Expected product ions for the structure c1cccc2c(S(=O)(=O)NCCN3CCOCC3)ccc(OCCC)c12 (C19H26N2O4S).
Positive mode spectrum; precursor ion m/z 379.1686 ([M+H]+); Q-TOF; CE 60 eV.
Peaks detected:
70.0657 5 C4H8N+
77.0386 3 C6H5+
100.0765 34 C5H10NO+
103.0552 16
105.0343 12
112.0763 2 C6H10NO+
114.0921 10 C6H12NO+
115.0551 67 C9H7+
131.0500 37
143.0502 100 C10H7O+
159.0449 84
185.0961 2 C13H13O+
